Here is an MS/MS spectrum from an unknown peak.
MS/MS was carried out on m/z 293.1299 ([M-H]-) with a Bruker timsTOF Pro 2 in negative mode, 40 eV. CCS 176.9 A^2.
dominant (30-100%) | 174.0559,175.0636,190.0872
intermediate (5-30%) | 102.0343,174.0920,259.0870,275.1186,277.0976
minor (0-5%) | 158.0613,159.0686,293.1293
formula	C18H18N2O2
smiles	CC(C)(C)c1ccc(O)c(NC(=O)c2ccc(C#N)cc2)c1
